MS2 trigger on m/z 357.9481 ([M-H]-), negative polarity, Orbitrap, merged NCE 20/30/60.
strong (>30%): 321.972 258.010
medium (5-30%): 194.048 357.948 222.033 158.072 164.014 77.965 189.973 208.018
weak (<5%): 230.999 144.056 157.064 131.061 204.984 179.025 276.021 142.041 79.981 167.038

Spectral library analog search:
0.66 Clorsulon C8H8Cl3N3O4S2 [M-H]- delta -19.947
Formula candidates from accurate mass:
C12HClF3N3O5 (-0.9 ppm), C9H8Cl2FN3O5S (+2.2 ppm), C11H5Cl2FN5O2P (+3.3 ppm), C9H11Cl2N3O4S2 (-4.0 ppm); 48 CHNOPSFCl formulas within 5 ppm
Top-ranked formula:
C9H11Cl2N3O4S2
Peak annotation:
321.972 C9H9ClN3O4S2-; 258.010 C9H9ClN3O2S-; 222.033 C9H8N3O2S-; 189.973 C6H5ClNO2S-; 77.965 NO2S-
Which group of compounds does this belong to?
Thiadiazines / Benzothiadiazines
What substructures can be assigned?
aniline nitrogen, sulfonamide, benzene ring, aryl chloride
Please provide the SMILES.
CN1C(CCl)Nc2cc(Cl)c(S(N)(=O)=O)cc2S1(=O)=O
Structure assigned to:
methyclothiazide
